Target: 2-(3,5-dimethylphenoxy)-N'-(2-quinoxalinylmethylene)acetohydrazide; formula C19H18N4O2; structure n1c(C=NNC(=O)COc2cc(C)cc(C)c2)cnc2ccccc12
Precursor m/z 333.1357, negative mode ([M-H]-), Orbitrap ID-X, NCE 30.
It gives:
[41.9980]=3.1
[120.0809]=11.7
[121.0649]=100.0
[141.0447]=3.5
[143.0604]=9.1
[155.0476]=5.5
[168.0555]=5.2
[178.0859]=9.7
[211.0611]=2.3
[248.1179]=2.9
[275.1284]=23.0
[333.1334]=3.2
